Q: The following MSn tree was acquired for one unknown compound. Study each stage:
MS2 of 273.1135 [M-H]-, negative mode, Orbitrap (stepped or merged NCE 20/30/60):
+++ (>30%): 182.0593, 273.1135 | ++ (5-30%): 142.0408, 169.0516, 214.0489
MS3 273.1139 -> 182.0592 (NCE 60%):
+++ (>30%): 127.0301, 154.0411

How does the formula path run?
C17H13N4- -(C7H7)-> C10H6N4-
Formula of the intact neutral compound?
C17H14N4
Compound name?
Senexin A
In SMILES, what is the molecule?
N#Cc1ccc2ncnc(NCCc3ccccc3)c2c1
